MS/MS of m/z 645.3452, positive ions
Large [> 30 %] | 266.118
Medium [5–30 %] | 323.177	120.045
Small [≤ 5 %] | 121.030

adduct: [2M+H]+
formula: C20H22N2O2
fragments: 323.177 C20H23N2O2+, 266.118 C17H16NO2+, 120.045 C7H6NO+
smiles: Cc1ccc(CCC(=O)Nc2ccc(C(=O)NC3CC3)cc2)cc1
name: N-cyclopropyl-4-[3-(4-methylphenyl)propanamido]benzamide
instrument: Bruker timsTOF Pro 2
collision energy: 40 eV
ccs: 250.5
